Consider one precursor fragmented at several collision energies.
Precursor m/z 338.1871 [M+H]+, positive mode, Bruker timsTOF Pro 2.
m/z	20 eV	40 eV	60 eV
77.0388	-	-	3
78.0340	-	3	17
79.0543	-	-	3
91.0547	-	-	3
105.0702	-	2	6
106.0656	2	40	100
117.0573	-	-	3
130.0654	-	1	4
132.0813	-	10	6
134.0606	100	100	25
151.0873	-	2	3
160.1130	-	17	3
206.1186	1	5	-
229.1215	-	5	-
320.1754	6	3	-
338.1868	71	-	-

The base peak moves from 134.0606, C8H8NO+, at the lowest energy to 106.0656, C7H8N+, at the highest.
Q: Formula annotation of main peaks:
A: 160.1130 C11H14N+; 134.0606 C8H8NO+; 132.0813 C9H10N+; 106.0656 C7H8N+; 78.0340 C5H4N+
Q: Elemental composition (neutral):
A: C20H23N3O2
Q: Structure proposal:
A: O=C1NCCCN(C(=O)CCc2ccccn2)C1Cc1ccccc1
